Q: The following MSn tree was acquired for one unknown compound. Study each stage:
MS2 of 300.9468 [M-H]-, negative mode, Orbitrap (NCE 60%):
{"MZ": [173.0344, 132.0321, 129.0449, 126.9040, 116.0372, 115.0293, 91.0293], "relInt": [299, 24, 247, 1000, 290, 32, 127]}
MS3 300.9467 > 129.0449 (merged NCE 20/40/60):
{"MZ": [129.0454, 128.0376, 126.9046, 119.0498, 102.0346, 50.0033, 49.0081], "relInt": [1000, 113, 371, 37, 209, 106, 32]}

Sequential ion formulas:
C9H6IN2O2- -(CHIO2)-> C8H5N2-
Q: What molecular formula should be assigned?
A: C9H7IN2O2
Q: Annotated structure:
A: COC(=O)c1cc2[nH]ncc2cc1I
